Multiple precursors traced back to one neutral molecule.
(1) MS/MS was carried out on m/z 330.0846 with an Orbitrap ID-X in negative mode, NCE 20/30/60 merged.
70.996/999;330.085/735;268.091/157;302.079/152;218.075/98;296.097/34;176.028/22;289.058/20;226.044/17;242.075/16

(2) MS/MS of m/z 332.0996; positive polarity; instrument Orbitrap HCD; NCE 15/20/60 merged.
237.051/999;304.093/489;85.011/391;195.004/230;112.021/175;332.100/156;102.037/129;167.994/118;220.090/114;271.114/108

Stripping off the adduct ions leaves 331.0919 from 330.0846 as [M-H]-; 331.0923 from 332.0996 as [M+H]+.
Formula	C15H17N5S2
Fragments	from the [M-H]- precursor, 218.075 C11H12N3S-
Smiles	C1Cc2c(sc3ncnc(NCc4snnc4C)c23)CC1C
